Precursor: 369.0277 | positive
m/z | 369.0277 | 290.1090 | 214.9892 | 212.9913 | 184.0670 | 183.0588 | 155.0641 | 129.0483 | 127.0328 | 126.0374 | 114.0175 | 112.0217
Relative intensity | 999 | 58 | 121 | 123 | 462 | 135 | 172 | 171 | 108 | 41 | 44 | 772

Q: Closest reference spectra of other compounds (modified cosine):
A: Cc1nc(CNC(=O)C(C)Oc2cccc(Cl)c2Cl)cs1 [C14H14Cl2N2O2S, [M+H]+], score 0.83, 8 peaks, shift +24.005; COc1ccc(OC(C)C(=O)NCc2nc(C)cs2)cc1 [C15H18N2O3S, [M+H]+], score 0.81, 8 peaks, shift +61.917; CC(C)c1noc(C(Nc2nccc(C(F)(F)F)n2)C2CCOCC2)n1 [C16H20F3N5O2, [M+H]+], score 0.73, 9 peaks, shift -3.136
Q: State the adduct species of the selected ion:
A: [M+H]+
Q: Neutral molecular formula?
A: C15H17BrN2O2S
Q: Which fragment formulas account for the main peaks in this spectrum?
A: 184.0670 C8H12N2OS+; 183.0588 C8H11N2OS+; 155.0641 C7H11N2S+; 129.0483 C5H9N2S+; 112.0217 C5H6NS+
Q: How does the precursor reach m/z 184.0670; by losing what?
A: C7H6BrO
Q: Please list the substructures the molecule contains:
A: amide; benzene ring; thiazole; aryl bromide
Q: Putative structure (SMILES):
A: Cc1ccc(OC(C)C(=O)NCc2nc(C)cs2)c(Br)c1
Q: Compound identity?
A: 2-(2-bromo-4-methylphenoxy)-N-[(4-methyl-1,3-thiazol-2-yl)methyl]propanamide
Q: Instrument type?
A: Bruker timsTOF Pro 2
Q: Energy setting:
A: 20 eV
Q: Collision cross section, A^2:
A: 176.7
